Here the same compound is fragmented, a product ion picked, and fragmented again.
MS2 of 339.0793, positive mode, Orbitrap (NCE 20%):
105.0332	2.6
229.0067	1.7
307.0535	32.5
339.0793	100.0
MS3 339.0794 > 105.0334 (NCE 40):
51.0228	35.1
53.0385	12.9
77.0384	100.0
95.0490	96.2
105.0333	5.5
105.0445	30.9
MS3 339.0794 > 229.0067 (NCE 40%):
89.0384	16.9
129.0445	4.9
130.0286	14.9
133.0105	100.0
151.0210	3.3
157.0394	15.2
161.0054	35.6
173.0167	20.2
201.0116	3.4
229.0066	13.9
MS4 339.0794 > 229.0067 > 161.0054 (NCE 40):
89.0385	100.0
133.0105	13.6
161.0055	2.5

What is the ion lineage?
C18H15N2O3S+ -(C11H10N2O2S)-> C7H5O+
C18H15N2O3S+ -(C7H10O)-> C11H5N2O2S+
Fragmented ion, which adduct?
[M+H]+
Q: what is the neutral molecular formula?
C18H14N2O3S
Suggested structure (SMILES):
COC(=O)Nc1nc(-c2ccccc2)c(C(=O)c2ccccc2)s1
